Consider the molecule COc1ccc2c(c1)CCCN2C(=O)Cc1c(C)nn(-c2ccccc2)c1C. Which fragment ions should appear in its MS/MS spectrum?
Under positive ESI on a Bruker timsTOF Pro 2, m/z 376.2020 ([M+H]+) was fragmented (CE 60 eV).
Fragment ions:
185.108 100 C12H13N2+
144.082 59 C10H10N+
130.066 19 C9H8N+
143.072 19 C10H9N+
170.087 10
168.081 10 C12H10N+
118.066 10 C8H8N+
128.052 9 C9H6N+
148.076 9 C9H10NO+
136.076 9 C8H10NO+
169.078 7 C11H9N2+
171.092 7 C11H11N2+
